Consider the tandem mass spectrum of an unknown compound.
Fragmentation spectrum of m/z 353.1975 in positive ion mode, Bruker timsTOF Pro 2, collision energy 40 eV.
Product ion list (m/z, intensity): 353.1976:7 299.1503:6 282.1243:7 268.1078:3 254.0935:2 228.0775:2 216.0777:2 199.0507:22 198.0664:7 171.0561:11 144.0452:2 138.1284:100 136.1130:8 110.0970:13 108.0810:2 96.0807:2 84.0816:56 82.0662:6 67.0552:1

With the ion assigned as [M+H]+, the free molecule has mass 353.1975 - 1.0073 = 352.1902.
formula_candidates=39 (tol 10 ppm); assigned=C20H24N4O2; error=+0.8 ppm; rdbe=11
Assigned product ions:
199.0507 C11H7N2O2+, loss of C9H18N2
171.0561 C10H7N2O+, loss of C10H18N2O
138.1284 C9H16N+, loss of C11H9N3O2
110.0970 C7H12N+, loss of C13H13N3O2
84.0816 C5H10N+, loss of C15H15N3O2; tetrahydropyridinium (piperidine type)
Fragmentation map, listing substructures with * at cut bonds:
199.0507 *C(=O)c1cnc(Oc2ccccc2)cn1
171.0561 *c1cnc(Oc2ccccc2)cn1
138.1284 *C1CCN(CC2CC2)CC1
The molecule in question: N-[1-(cyclopropylmethyl)piperidin-4-yl]-5-phenoxypyrazine-2-carboxamide (C20H24N4O2), SMILES O=C(NC1CCN(CC2CC2)CC1)c1cnc(Oc2ccccc2)cn1.
